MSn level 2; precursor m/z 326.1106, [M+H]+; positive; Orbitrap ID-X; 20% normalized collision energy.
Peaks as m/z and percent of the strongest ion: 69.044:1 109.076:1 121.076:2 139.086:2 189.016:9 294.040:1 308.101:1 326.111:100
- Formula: C15H14F3N3O2
- Propose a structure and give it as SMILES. O=C(c1cccc(OC(F)(F)F)c1)N1CC(Cn2ccnc2)C1
